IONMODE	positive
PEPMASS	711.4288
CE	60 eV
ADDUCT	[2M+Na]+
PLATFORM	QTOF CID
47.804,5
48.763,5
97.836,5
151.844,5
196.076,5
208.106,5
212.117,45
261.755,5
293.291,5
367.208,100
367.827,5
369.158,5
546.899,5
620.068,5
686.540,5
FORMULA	C19H28N4O2
FRAGMENTS	212.117 C11H15N3Na+
SMILES	CCn1c(CN(C)C(=O)CNC(=O)CC(C)(C)C)nc2ccccc21
